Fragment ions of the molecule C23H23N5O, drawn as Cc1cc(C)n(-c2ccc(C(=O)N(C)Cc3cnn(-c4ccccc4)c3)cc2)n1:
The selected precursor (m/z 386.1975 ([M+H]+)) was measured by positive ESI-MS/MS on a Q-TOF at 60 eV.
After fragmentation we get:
strong (>30%): 172.1001 157.0766 130.0657 128.0502 199.0871
medium (5-30%): 171.0919 117.0580 103.0546 77.0389 156.0688 104.0500 142.0533 230.1287 140.0500 155.0607 144.0813
